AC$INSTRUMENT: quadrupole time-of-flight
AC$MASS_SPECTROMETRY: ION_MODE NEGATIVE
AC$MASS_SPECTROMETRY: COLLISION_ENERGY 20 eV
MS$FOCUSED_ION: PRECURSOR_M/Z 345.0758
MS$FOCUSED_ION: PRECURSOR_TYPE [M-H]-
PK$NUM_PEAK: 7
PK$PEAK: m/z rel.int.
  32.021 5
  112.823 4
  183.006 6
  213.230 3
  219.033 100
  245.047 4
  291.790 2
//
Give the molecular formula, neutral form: C16H15ClN4O3. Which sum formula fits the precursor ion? C16H14ClN4O3-. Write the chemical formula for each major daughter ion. 219.033 C11H8ClN2O-. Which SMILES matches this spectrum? N(C(=O)Nc1ccnc(Oc2ccccc2Cl)c1)C1CNC(=O)C1.
